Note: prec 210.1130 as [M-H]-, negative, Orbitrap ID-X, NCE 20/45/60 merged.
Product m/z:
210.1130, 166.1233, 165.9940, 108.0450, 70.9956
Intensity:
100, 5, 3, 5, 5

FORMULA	C11H17NO3
FRAGMENTS	166.1233 C10H16NO-, 108.0450 C6H6NO-
NEUTRAL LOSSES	CO2 (carbon dioxide) to 166.1233
GROUPS	carboxylic acid; lactam
SMILES	O=C(O)C1CC(=O)N(C2CCCCC2)C1
